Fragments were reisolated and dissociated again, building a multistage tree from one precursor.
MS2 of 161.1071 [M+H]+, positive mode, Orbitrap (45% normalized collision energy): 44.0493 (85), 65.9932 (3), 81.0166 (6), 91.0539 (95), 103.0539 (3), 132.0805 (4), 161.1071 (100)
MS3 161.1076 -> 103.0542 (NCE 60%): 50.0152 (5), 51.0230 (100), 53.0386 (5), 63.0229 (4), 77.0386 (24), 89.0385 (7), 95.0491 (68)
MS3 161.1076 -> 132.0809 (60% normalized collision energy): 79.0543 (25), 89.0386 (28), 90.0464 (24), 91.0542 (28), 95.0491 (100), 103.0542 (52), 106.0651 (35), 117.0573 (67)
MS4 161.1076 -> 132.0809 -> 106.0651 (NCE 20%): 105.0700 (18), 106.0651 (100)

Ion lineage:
C10H13N2+ -(C2H6N2)-> C8H7+
C10H13N2+ -(CH3N)-> C9H10N+ -(C2H2)-> C7H8N+
{"formula": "C10H12N2", "smiles": "c1ccc(CC2=NCCN2)cc1", "name": "2-(phenylmethyl)-4,5-dihydro-1H-imidazol-3-ium"}
